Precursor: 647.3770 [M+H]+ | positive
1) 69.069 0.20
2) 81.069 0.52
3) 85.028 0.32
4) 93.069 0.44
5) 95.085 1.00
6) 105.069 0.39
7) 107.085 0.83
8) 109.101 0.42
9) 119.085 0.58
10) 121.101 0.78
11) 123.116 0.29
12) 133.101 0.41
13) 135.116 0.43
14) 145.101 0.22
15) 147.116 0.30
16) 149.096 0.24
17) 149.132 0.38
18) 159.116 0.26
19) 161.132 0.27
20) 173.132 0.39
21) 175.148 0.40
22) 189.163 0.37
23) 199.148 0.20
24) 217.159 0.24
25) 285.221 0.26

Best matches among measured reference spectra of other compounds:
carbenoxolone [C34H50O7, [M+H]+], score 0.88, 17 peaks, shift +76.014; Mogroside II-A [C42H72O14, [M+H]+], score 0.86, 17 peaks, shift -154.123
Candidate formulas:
C30H55FN6O4S2 (-2.0 ppm), C29H55Cl2F3N6O2 (-2.8 ppm), C36H54O10 (-3.1 ppm); 214 CHNOPSFCl formulas within 5 ppm
Write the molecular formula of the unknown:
C36H54O10
For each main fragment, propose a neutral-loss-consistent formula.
135.116 C10H15+, 121.101 C9H13+, 119.085 C9H11+, 109.101 C8H13+, 107.085 C8H11+, 95.085 C7H11+, 93.069 C7H9+, 81.069 C6H9+
Compound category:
Prenol lipids
Biosynthetic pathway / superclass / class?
Terpenoids; Triterpenoids; Oleanane triterpenoids
Assigned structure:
CC1(C(=O)O)CCC2(C)CCC3(C)C(=CC(=O)C4C5(C)CCC(OC6OC(C(=O)O)C(O)C(O)C6O)C(C)(C)C5CCC43C)C2C1
Exam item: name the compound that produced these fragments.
Monoglucuronylglycyrrhetinic acid
Primary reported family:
Fabaceae
Which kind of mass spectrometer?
Orbitrap ID-X
Energy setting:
NCE 60
